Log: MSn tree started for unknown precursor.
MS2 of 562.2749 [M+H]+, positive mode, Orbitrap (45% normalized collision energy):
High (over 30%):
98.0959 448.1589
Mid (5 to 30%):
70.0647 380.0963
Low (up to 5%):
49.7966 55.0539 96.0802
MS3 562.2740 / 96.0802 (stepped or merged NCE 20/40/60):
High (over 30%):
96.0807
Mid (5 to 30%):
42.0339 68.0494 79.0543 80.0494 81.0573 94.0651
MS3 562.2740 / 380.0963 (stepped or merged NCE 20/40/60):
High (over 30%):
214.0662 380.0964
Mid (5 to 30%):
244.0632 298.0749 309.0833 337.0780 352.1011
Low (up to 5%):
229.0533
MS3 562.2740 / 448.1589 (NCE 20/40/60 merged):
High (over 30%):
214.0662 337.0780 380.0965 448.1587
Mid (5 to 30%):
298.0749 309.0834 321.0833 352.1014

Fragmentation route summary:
C27H35F3N7O3+, minus C21H25F3N6O3 gives C6H10N+
C27H35F3N7O3+, minus C11H22N2 gives C16H13F3N5O3+
C27H35F3N7O3+, minus C6H14N2 gives C21H21F3N5O3+
{"formula": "C27H34F3N7O3", "class": "Pyrimidodiazepines", "smiles": "COc1cc(C(=O)NC2CCN(C)CC2)c(F)cc1Nc1ncc2c(n1)N(C1CCCC1)CC(F)(F)C(=O)N2C"}
